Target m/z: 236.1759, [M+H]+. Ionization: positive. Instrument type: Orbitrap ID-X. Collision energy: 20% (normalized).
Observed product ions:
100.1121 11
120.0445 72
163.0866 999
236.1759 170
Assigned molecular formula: C13H21N3O. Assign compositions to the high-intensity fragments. 163.0866 C9H11N2O+; 120.0445 C7H6NO+. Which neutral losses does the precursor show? C4H11N (diethylamine) to 163.0866. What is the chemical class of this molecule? Benzenoids > Benzene and substituted derivatives > Benzoic acids and derivatives. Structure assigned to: Procainamide. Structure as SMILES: CCN(CC)CCNC(=O)c1ccc(N)cc1.
